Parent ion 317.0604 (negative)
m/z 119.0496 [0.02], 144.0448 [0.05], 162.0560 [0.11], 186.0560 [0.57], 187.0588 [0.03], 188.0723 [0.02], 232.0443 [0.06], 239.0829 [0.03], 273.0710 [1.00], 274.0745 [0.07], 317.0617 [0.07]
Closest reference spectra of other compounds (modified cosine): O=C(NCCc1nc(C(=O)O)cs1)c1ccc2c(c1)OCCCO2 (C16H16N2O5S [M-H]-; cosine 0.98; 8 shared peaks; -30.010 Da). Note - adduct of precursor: [M-H]-. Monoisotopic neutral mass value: 318.0674. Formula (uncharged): C15H14N2O4S. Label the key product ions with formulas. 273.0710 C14H13N2O2S-, 162.0560 C9H8NO2-, 144.0448 C9H6NO-. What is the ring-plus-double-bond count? 10. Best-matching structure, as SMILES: O1CCc2cc(C(=O)NCCc3nc(C(=O)O)cs3)ccc21. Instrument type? Bruker timsTOF Pro 2. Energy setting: 20/40/60 eV combined. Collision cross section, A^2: 174.3.
